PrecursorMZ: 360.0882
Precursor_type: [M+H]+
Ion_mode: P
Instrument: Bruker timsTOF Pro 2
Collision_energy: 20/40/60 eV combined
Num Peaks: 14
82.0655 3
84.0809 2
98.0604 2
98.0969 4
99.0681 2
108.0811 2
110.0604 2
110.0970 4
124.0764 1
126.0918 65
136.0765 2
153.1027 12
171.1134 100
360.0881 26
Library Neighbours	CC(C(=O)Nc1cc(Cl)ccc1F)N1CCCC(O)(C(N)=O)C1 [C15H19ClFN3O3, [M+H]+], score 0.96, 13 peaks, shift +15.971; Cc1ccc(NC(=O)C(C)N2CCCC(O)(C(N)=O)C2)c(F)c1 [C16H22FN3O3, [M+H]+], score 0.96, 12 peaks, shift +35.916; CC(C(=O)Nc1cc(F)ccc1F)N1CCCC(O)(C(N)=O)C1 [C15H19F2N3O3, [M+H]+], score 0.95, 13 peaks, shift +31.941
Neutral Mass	359.0803
Formula	C15H19Cl2N3O3
Rdbe	7
Smiles	CC(C(=O)Nc1cc(Cl)ccc1Cl)N1CCCC(O)(C(N)=O)C1
